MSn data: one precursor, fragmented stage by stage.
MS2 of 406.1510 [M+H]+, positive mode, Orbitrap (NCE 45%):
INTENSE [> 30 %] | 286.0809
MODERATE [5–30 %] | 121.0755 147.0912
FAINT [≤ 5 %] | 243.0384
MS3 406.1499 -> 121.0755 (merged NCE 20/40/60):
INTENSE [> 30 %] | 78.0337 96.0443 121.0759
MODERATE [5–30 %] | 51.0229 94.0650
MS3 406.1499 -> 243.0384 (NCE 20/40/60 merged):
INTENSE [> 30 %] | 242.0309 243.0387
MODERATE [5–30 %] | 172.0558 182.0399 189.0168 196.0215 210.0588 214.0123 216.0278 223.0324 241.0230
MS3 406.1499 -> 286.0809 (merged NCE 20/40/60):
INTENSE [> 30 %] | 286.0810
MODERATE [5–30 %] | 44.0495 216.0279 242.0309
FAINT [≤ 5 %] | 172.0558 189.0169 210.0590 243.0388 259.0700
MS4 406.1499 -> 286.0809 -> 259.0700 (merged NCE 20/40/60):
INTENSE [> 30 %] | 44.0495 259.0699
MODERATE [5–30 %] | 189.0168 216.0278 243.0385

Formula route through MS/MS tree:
C22H21FN5S+ -(C15H12FN3S)-> C7H9N2+
C22H21FN5S+ -(C9H13N3)-> C13H8FN2S+
C22H21FN5S+ -(C7H8N2)-> C15H13FN3S+ -(CHN)-> C14H12FN2S+
Q: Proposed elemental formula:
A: C22H20FN5S
Q: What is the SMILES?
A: Cc1sc2ncnc(N3CCN(c4ccccn4)CC3)c2c1-c1ccc(F)cc1
Q: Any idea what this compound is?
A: 1-[5-(4-fluorophenyl)-6-methylthieno[2,3-d]pyrimidin-4-yl]-4-(pyridin-2-yl)piperazine
